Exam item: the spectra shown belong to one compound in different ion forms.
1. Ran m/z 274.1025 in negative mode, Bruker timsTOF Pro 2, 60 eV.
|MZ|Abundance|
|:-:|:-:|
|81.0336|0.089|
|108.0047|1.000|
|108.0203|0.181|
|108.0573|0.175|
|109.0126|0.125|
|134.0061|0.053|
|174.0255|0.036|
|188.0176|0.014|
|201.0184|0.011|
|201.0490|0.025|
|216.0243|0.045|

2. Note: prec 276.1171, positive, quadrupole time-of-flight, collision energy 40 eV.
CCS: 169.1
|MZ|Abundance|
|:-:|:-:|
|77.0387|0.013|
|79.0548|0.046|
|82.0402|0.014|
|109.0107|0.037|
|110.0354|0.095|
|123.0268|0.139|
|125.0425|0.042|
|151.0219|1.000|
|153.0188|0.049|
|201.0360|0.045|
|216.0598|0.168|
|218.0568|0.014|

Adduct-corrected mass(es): 275.1098 from 274.1025 as [M-H]-; 275.1098 from 276.1171 as [M+H]+.
Empirical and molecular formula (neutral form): C14H17N3OS
Top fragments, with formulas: from the [M-H]- precursor, 134.0061 C7H4NS-; 109.0126 C6H5S-; 108.0573 C5H6N3-; 108.0203 C4H2N3O-; 108.0047 C6H4S-
Report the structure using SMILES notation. CSc1ccc(C(=O)Nc2ccnn2C(C)C)cc1
Which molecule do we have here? 4-(methylsulfanyl)-N-[1-(propan-2-yl)-1H-pyrazol-5-yl]benzamide
